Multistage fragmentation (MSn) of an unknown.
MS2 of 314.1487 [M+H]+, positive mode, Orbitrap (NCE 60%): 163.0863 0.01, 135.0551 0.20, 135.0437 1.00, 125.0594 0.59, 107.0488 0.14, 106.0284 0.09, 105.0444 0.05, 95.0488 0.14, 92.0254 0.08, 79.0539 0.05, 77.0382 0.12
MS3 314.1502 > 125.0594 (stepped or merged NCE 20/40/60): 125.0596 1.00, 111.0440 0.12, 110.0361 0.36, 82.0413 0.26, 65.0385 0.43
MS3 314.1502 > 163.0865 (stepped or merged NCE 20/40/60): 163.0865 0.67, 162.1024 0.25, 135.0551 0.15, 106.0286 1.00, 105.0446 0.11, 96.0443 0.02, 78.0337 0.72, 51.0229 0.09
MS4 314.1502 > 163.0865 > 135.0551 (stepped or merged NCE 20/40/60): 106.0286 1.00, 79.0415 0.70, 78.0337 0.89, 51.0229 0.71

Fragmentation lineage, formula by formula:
C17H20N3O3+ -(C8H9NO2)-> C9H11N2O+ -(C2H4)-> C7H7N2O+
- Predicted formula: C17H19N3O3
- Translate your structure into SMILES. COc1cccc(C(=O)NCCCNC(=O)c2ccncc2)c1
